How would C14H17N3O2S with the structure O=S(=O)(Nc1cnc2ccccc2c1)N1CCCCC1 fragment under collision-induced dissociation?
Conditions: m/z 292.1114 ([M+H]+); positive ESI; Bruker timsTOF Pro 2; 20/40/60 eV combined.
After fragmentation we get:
86.098 (40%) C5H12N+
89.040 (11%)
115.042 (2%)
116.051 (48%)
132.045 (3%)
142.054 (23%) C9H6N2+
143.061 (79%) C9H7N2+
207.023 (100%) C9H7N2O2S+
292.112 (15%) C14H18N3O2S+
